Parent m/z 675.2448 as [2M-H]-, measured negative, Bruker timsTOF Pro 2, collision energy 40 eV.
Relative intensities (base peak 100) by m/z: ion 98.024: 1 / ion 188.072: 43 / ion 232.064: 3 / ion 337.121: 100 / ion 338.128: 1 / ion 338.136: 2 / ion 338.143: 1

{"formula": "C19H18N2O4", "groups": "carboxylic acid, amide, lactam, benzene ring", "smiles": "O=C(O)c1ccc(CNC(=O)C2CC(=O)N(c3ccccc3)C2)cc1"}
